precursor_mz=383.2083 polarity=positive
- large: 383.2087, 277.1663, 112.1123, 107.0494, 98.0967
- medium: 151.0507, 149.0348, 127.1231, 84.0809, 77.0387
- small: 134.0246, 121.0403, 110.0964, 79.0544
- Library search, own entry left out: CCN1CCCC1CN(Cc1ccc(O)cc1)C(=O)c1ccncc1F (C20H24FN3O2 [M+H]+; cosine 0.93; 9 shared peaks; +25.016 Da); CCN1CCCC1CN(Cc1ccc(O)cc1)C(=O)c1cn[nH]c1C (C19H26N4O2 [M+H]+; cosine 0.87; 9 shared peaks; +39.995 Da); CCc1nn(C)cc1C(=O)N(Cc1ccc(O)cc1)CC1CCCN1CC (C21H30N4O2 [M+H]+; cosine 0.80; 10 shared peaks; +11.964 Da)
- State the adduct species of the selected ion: [M+H]+
- Monoisotopic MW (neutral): 382.2005
- Molecular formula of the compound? C21H26N4O3
- Substructure-indicative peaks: 107.0494 = hydroxybenzyl, 77.0387 = phenyl
- Detected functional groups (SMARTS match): amide, phenol, tertiary amine, benzene ring, pyridine, pyrrolidine
- Suggested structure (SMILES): CCN1CCCC1CN(Cc1ccc(O)cc1)C(=O)c1ccc(C(N)=O)nc1
- Instrument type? Bruker timsTOF Pro 2
- Which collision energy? stepped 20/40/60 eV
- CCS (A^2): 196.8
